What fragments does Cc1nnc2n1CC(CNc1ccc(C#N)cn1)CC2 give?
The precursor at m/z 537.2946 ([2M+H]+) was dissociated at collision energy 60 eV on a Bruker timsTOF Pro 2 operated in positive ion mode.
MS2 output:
mass        INTENSITY % label
79.055      2
110.074     2
122.073     3           C6H8N3+
132.056     33          C7H6N3+
138.103     18          C7H12N3+
147.066     6           C7H7N4+
150.104     51          C8H12N3+
172.087     2           C10H10N3+
172.115     2
269.152     100         C14H17N6+
